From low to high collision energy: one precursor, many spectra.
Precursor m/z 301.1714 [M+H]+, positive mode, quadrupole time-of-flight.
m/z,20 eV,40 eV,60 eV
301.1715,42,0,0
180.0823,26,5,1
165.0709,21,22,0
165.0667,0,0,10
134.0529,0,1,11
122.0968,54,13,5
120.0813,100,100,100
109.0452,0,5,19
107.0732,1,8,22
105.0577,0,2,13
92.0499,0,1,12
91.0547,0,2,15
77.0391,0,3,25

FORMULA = C18H21FN2O
NAME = N-[(4,6-dimethylpyridin-3-yl)methyl]-4-fluoro-5-methoxy-2,3-dihydro-1H-inden-1-amine
SMILES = COc1ccc2c(c1F)CCC2NCc1cnc(C)cc1C
